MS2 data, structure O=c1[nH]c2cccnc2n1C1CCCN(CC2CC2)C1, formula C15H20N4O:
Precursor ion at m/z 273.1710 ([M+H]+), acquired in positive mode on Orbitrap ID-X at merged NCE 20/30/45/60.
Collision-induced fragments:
55.054 (0.319),
56.049 (0.038),
84.081 (0.316),
96.081 (0.026),
97.007 (0.042),
110.096 (0.048),
136.050 (0.079),
138.128 (0.418),
190.098 (0.028),
219.124 (0.029),
273.171 (1.000)
